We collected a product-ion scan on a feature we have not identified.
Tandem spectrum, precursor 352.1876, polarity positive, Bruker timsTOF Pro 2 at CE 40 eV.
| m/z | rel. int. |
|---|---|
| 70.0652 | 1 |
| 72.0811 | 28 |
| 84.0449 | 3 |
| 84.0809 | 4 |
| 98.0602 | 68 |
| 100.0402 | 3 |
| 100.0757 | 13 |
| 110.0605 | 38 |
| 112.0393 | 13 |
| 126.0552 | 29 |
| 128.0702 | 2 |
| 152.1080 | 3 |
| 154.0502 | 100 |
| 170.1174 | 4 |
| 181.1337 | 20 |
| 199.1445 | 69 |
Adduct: [M+H]+
Formula: C17H25N3O5
Smiles: O=C(CCN1C(=O)CCC1=O)N1CCCC(O)(C(=O)N2CCCC2)C1
